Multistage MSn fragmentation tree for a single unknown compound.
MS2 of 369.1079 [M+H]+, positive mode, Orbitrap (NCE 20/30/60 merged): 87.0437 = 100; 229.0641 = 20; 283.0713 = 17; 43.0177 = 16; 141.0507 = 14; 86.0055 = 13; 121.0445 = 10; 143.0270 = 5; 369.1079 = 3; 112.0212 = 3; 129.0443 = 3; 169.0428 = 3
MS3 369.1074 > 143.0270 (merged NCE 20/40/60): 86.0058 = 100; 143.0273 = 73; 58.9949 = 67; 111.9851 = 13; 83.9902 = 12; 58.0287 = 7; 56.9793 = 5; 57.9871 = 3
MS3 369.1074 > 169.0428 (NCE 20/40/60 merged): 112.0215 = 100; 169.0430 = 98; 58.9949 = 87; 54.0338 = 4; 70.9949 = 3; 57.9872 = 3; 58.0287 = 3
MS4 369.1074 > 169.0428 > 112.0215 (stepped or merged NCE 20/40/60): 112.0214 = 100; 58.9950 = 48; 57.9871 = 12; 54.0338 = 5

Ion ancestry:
C17H19F2N2O3S+ -(C12H12F2O2)-> C5H7N2OS+
C17H19F2N2O3S+ -(C10H10F2O2)-> C7H9N2OS+ -(C2H3NO)-> C5H6NS+
Deduce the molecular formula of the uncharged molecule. C17H18F2N2O3S. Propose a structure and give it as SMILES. CC(c1cc(F)ccc1F)N(C)C(=O)c1cnc(C2(C)OCCO2)s1.
